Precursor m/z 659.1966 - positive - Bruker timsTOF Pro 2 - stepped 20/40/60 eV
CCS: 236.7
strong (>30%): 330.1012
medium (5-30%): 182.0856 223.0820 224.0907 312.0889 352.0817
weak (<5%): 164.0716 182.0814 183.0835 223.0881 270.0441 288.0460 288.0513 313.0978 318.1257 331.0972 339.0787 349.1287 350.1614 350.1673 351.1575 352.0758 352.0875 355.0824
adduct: [2M+H]+
formula: C14H19NO6S
rdbe: 6
smiles: c1cc(NC(=O)CS(=O)(=O)C(C)C)c(C)cc1OCC(=O)O
